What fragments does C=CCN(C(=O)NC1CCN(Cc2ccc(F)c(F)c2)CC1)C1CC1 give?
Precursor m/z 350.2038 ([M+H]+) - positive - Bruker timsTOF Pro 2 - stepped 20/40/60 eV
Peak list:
84.045 3 C4H6NO+
98.097 6 C6H12N+
101.020 2
124.076 9 C7H10NO+
127.036 100 C7H5F2+
210.110 14 C12H14F2N+
253.116 67 C13H15F2N2O+
350.205 94 C19H26F2N3O+
